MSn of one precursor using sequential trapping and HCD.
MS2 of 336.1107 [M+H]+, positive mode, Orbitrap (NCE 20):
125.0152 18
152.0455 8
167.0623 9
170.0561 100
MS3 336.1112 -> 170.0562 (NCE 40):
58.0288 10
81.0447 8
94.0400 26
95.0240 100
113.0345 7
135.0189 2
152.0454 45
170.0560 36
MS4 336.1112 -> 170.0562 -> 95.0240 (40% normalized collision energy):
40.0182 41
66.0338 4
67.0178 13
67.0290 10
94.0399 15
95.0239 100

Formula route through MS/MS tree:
C16H19ClN3O3+ -(C10H11Cl)-> C6H8N3O3+ -(C2H5NO2)-> C4H3N2O+
Assigned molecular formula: C16H18ClN3O3
Structure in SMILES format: CC(C)(Cc1ccccc1Cl)NC(=O)Cn1ccc(C(=O)O)n1
